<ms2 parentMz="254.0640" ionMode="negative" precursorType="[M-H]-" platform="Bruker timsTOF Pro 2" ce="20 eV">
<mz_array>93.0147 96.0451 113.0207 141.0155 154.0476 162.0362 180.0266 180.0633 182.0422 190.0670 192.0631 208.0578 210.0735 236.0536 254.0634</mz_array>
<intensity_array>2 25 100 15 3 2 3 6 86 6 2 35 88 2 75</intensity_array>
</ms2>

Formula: C12H11F2NO3
Smiles: O=C(O)C1CCCN1C(=O)c1ccc(F)c(F)c1
